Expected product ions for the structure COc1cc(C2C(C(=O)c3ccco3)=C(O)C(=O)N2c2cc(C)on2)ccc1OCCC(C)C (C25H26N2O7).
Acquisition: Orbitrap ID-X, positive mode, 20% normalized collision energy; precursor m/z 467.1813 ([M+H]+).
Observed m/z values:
| m/z | rel. int. |
|---|---|
| 177.0292 | 11 |
| 195.0396 | 33 |
| 245.0552 | 42 |
| 271.0592 | 2 |
| 273.0502 | 100 |
| 341.1379 | 32 |
| 421.1749 | 3 |
